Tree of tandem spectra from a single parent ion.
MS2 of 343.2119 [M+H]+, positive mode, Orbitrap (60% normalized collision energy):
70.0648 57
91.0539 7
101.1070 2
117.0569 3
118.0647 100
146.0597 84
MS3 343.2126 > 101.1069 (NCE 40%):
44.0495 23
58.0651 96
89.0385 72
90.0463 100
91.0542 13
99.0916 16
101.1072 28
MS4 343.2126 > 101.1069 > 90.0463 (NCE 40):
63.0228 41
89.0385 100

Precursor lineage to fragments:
C19H27N4O2+ -(C14H14N2O2)-> C5H13N2+
Formula: C19H26N4O2
Smiles: CN1CCN(C(=O)C2CCCN2C(=O)C2CC2c2ccncc2)CC1
